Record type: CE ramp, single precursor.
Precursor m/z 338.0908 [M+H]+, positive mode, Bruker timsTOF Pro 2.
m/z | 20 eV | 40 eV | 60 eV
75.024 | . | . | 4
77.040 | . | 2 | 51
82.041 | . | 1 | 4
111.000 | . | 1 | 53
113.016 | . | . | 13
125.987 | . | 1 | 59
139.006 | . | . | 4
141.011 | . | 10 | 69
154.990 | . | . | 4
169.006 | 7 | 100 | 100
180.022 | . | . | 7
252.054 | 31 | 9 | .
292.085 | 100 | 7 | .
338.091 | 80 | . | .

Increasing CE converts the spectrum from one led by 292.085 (C14H15ClN3O2+) to one led by 169.006 (C8H6ClO2+).
{"fragments": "292.085 C14H15ClN3O2+, 252.054 C11H11ClN3O2+, 169.006 C8H6ClO2+, 141.011 C7H6ClO+, 113.016 C6H6Cl+, 111.000 C6H4Cl+, 77.040 C6H5+", "formula": "C15H16ClN3O4", "smiles": "COc1cc(C(=O)Nc2cnn(C(C)(C)C(=O)O)c2)ccc1Cl"}
